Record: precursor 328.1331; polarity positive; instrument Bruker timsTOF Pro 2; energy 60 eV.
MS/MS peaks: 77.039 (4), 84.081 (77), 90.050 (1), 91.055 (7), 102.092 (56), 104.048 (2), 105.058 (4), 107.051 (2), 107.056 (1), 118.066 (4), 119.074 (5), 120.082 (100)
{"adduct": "[M+H]+", "neutral_mass": "327.1253", "candidate_formulas": "C14H21N3O4S (+1.7 ppm), C17H18ClN5 (+2.3 ppm), C9H19ClF5N5 (+2.8 ppm), C14H21F4NOS (-6.6 ppm); 50 CHNOPSFCl formulas within 10 ppm", "formula": "C14H21N3O4S", "fragments": "102.092 C5H12NO+; 91.055 C7H7+; 84.081 C5H10N+", "rdbe": "6", "smiles": "c1(S(=O)(=O)NC)ccc(CNC(=O)N(CCO)C2CC2)cc1"}
